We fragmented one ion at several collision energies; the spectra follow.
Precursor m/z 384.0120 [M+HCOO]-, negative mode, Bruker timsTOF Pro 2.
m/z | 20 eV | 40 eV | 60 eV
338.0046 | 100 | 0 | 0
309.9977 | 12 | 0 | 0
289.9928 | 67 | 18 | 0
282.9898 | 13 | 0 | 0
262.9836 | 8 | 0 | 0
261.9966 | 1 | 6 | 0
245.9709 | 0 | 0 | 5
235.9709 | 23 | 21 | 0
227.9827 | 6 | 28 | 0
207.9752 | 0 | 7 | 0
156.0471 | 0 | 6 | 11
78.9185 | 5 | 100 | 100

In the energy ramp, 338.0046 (C12H10BrFN5O-) starts as the base peak and 78.9185 (Br-) ends as it.
{"fragments": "338.0046 C12H10BrFN5O-; 235.9709 C10H7BrNO-; 227.9827 C9H8BrFN-; 78.9185 Br-", "formula": "C12H11BrFN5O", "smiles": "c1c(Br)cc(F)c2c1CCN(C(=O)Cn1cnnn1)C2"}
